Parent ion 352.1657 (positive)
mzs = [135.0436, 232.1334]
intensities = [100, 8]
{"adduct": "[M+H]+", "formula": "C20H21N3O3", "fragments": "232.1334 C14H18NO2+, 135.0436 C8H7O2+", "diagnostic_ions": "135.0436 = methylenedioxybenzyl or methoxybenzoyl", "groups": "amide; methoxy; nitrile; benzene ring; pyridine; piperidine", "smiles": "COc1ccccc1C(=O)N1CCCC(COc2cc(C#N)ccn2)C1", "instrument": "Orbitrap ID-X", "collision_energy": "NCE 30"}
